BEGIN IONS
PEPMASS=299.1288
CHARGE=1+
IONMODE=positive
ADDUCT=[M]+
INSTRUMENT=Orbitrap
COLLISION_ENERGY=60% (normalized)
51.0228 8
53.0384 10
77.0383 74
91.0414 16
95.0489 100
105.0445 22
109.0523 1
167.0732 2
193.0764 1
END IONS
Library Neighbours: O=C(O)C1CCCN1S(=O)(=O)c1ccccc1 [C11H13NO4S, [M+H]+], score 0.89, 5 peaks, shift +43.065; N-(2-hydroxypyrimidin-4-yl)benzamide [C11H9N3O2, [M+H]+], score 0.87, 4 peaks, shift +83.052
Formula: C19H15N4+
Precursor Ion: C19H15N4+
Fragments: 77.0383 C6H5+
Class: Tetrazoles
Smiles: c1ccc(-c2nn(-c3ccccc3)[n+](-c3ccccc3)n2)cc1
Name: Triphenyltetrazolium
